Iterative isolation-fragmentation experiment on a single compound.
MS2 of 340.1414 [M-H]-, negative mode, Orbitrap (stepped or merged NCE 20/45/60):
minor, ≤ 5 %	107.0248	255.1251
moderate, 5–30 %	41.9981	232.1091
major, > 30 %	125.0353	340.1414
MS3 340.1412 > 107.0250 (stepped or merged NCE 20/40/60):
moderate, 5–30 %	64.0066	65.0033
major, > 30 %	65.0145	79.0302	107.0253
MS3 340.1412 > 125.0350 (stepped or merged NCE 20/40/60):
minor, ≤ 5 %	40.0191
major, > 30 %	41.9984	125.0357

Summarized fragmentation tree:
C17H18N5O3- -(C12H15N3O2)-> C5H3N2O-
formula	C17H19N5O3
smiles	Cc1cc(=O)nc(-n2nc(-c3ccco3)cc2NC(=O)C(C)(C)C)[nH]1
